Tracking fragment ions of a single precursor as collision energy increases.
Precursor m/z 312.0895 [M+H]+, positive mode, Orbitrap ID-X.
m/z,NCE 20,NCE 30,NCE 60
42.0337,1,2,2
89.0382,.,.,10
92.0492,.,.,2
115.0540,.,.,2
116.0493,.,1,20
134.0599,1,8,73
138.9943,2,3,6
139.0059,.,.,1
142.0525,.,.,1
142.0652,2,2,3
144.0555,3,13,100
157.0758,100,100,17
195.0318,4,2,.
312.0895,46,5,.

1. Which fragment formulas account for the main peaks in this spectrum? 157.0758 C10H9N2+; 116.0493 C8H6N+
2. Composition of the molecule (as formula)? C17H14ClN3O
3. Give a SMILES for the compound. CC(=NNC(=O)c1ccc(Cl)cc1)c1ccc2[nH]ccc2c1
